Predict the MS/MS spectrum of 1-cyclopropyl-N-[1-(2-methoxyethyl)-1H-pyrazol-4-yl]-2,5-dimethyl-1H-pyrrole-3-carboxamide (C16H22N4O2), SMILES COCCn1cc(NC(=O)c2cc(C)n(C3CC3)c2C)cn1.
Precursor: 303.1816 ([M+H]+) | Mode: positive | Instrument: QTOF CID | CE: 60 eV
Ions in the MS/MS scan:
77.039	40
91.055	38
93.058	35
94.066	50
120.045	67
121.053	78
122.060	42
162.092	100
Collision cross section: 179.6
